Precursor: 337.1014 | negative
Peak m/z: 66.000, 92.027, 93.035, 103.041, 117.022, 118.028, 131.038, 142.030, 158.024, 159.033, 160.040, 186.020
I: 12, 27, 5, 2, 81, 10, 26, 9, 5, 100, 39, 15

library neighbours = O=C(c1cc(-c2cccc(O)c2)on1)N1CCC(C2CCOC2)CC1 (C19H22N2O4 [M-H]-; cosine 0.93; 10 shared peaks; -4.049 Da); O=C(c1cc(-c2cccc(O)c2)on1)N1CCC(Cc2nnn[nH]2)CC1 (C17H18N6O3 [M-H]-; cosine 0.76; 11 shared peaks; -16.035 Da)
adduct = [M-H]-
formula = C16H16F2N2O4
groups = amide; phenol; alcohol; benzene ring; piperidine
smiles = O=C(c1cc(-c2cccc(O)c2)on1)N1CCC(F)(F)C(CO)C1
instrument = Bruker timsTOF Pro 2
collision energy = 40 eV
ccs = 181.1
